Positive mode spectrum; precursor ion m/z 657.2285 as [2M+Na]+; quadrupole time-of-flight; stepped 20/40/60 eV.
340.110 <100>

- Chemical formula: C16H19N3O2S
